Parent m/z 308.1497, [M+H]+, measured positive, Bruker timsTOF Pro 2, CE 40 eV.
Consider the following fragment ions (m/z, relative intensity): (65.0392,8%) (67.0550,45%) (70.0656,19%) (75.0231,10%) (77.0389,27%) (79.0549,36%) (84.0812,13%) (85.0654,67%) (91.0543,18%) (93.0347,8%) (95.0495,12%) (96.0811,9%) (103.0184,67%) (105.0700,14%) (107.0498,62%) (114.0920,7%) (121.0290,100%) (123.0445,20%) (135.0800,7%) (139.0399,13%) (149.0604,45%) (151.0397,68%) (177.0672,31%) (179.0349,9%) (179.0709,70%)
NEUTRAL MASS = 307.1420
PRECURSOR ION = C16H22NO5+
FORMULA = C16H21NO5
SMILES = O=C(COc1ccc(C(=O)OCC)cc1)NCC1CCCO1
NAME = ethyl 4-({[(oxolan-2-yl)methyl]carbamoyl}methoxy)benzoate
